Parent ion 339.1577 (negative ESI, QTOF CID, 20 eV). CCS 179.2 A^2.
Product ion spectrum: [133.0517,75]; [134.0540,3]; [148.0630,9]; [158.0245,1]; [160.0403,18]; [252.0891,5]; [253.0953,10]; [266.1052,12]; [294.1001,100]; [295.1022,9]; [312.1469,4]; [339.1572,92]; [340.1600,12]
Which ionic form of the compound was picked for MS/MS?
[M-H]-
Exercise: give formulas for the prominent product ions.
294.1001 C15H12N5O2-; 266.1052 C14H12N5O-; 160.0403 C9H6NO2-; 148.0630 C6H6N5-; 133.0517 C6H5N4-
So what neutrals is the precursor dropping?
C2H7N (dimethylamine or ethylamine) to 294.1001
Q: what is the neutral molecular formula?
C17H20N6O2
Q: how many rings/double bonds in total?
11
Chemical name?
N,N-dimethyl-2-{3-[({2-methyl-[1,2,4]triazolo[1,5-b]pyridazin-6-yl}amino)methyl]phenoxy}acetamide
Molecular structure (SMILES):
Cc1nc2ccc(NCc3cccc(OCC(=O)N(C)C)c3)nn2n1
